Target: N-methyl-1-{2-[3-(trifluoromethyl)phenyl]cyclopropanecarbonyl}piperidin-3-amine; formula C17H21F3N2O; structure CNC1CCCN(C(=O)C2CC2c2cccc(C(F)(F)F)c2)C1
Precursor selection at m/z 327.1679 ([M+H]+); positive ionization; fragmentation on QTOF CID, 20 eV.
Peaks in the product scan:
<Mz>327.168 296.127 84.082 213.054</Mz>
<rel_int>100 79 23 10</rel_int>
<annotation>"C17H22F3N2O+" "C16H17F3NO+" "C5H10N+" "C11H8F3O+"</annotation>
